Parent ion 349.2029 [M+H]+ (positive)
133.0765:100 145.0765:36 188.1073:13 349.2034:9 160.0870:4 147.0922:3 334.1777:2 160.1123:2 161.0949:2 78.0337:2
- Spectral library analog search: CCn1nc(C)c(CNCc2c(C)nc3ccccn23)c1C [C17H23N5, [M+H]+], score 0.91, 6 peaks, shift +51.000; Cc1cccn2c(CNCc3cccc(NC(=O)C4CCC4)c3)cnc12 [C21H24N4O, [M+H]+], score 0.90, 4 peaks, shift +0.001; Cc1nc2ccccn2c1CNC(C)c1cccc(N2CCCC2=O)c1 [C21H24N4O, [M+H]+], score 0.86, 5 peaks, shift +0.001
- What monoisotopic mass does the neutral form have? 348.1950
- Candidate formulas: C21H24N4O (+1.8 ppm), C19H29N2O2P (-3.0 ppm), C11H25FN10S (-3.5 ppm), C10H24N10O4 (-7.4 ppm), C21H29FOS (+9.5 ppm); 34 CHNOPSFCl formulas within 10 ppm
- Assigned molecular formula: C21H24N4O
- Peak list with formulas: 188.1073 C12H14NO+, 160.0870 C9H10N3+, 147.0922 C9H11N2+, 145.0765 C9H9N2+, 133.0765 C8H9N2+
- Tentative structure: Cc1nc2ccccn2c1CNC(C)c1ccc2c(c1)C(C)(C)C(=O)N2
- MS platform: Bruker timsTOF Pro 2
- CE: 40 eV
- Collision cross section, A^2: 183.1
